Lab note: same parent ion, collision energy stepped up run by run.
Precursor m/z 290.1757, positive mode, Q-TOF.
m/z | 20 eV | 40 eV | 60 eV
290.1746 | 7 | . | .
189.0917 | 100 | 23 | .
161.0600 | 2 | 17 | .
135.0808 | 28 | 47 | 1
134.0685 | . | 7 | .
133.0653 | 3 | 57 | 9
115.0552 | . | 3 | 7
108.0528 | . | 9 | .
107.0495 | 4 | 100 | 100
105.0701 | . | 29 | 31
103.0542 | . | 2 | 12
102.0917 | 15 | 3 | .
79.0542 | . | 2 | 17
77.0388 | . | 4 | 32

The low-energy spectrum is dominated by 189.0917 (C12H13O2+), the high-energy spectrum by 107.0495 (C7H7O+).
1. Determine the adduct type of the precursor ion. [M+H-NH3]+
2. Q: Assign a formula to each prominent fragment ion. 189.0917 C12H13O2+, 161.0600 C10H9O2+, 135.0808 C9H11O+, 133.0653 C9H9O+, 107.0495 C7H7O+, 105.0701 C8H9+, 103.0542 C8H7+, 102.0917 C5H12NO+
3. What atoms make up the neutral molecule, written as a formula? C17H26N2O3
4. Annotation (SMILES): CCOc1ccc(CC(CNC(=O)C(C)(C)C)C(N)=O)cc1
5. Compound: 3-(2,2-dimethylpropanamido)-2-[(4-ethoxyphenyl)methyl]propanamide
